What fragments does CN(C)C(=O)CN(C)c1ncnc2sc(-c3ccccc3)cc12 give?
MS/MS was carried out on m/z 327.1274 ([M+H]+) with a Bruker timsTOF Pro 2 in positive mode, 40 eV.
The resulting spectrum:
211.0331 10 C12H7N2S+
212.0413 19 C12H8N2S+
213.0482 11 C12H9N2S+
221.0953 7
240.0595 100 C13H10N3S+
254.0753 67 C14H12N3S+
255.0824 55
327.1281 22 C17H19N4OS+
